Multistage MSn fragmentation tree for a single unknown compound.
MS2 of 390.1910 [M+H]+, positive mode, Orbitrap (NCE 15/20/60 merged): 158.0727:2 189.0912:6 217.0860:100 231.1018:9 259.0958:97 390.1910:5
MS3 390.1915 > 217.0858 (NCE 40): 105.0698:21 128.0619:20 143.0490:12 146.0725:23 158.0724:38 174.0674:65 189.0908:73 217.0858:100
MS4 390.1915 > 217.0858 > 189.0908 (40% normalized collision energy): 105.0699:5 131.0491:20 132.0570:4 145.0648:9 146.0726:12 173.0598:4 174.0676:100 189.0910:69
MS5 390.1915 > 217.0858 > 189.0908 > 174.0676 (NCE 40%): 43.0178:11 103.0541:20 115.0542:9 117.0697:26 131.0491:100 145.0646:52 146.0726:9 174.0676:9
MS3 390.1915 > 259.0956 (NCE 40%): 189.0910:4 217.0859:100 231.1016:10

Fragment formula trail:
C21H28NO6+ -(C8H15NO3)-> C13H13O3+ -(CO)-> C12H13O2+ -(CH3)-> C11H10O2+
C21H28NO6+ -(C6H13NO2)-> C15H15O4+
Which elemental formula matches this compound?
C21H27NO6
Any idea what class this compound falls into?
Amino acids, peptides, and analogues
Assigned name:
EiM07-28543
In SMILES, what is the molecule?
C(CC(=O)NC(CC(C)C)C(=O)O)c1c(C)c2ccc(OC)c(C)c2oc1=O
